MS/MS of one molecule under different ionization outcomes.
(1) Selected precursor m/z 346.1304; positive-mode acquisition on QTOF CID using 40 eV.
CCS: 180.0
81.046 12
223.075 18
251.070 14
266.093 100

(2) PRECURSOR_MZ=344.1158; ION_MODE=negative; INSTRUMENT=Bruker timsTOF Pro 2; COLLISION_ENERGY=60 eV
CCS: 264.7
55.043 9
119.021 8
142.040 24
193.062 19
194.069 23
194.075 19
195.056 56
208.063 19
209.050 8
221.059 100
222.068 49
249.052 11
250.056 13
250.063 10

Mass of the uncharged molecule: 345.1231 from 346.1304 as [M+H]+; 345.1231 from 344.1158 as [M-H]-.
{"formula": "C19H15N5O2", "fragments": "from the [M+H]+ precursor, 266.093 C15H12N3O2+, 251.070 C14H9N3O2+, 81.046 C4H5N2+", "smiles": "COc1ccc(-n2c(NC(=O)c3ccncn3)nc3ccccc32)cc1"}
